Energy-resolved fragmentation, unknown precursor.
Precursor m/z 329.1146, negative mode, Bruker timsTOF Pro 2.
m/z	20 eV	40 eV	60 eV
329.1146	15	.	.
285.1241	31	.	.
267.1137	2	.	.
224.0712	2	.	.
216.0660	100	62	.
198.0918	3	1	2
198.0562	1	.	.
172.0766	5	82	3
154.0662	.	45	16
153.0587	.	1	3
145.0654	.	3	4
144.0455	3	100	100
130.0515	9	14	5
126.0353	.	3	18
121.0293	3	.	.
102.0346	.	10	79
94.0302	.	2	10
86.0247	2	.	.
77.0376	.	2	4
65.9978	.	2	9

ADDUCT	[M-H]-
FORMULA	C17H18N2O5
SMILES	O=C(O)C1COCCN1C(=O)CCc1ncc(-c2ccccc2)o1
